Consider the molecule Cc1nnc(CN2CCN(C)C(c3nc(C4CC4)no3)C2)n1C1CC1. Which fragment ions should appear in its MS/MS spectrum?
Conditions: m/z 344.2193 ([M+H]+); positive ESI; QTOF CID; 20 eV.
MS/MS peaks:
[234.172, 100] <C12H20N5+>
[111.093, 20] <C6H11N2+>
[344.220, 20] <C17H26N7O+>
[221.141, 16] <C11H17N4O+>
